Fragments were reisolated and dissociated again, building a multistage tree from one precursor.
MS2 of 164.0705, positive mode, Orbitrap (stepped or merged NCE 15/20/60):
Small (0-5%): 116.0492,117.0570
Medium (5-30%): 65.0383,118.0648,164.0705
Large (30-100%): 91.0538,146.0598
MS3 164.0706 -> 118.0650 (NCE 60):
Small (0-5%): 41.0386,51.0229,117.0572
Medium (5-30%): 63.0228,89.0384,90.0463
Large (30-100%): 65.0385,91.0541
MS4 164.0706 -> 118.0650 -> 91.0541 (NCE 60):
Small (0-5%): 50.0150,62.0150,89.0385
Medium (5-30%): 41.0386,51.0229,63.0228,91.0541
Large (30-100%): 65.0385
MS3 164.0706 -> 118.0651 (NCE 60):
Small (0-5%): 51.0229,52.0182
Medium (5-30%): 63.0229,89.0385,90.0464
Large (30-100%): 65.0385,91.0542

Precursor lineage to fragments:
C9H10NO2+ -(CH2O2)-> C8H8N+ -(CHN)-> C7H7+
1. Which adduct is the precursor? [M+H]+
2. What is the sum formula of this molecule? C9H9NO2
3. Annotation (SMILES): O=C(O)c1cccc2c1NCC2
